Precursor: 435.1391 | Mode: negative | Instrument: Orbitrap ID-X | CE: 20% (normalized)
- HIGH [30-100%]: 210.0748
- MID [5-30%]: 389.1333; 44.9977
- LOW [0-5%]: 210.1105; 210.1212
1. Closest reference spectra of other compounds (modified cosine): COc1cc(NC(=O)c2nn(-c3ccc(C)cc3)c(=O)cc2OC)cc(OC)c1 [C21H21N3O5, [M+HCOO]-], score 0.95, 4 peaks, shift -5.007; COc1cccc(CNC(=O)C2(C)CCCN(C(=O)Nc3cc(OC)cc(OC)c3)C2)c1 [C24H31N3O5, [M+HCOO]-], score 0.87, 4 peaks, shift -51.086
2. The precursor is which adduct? [M+HCOO]-
3. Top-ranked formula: C20H23FN2O3S
4. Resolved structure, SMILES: COc1ccc(NC(=O)N2CCSC(c3ccccc3F)CC2)cc1OC
5. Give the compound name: N-(3,4-dimethoxyphenyl)-7-(2-fluorophenyl)-1,4-thiazepane-4-carboxamide
